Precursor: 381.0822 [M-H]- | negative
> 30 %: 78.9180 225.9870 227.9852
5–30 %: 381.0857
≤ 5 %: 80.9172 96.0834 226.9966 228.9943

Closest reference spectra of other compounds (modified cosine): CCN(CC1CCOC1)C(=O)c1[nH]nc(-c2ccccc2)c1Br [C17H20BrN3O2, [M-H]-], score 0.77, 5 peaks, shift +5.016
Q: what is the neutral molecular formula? C17H23BrN2O3
Fragment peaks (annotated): 225.9870 C9H9BrNO-, 78.9180 Br-
DBE: 7
Annotation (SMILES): O=C(NC1CCCC1CCO)N1CCOc2cc(Br)ccc2C1
Instrument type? Bruker timsTOF Pro 2
CE: stepped 20/40/60 eV
CCS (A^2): 180.8
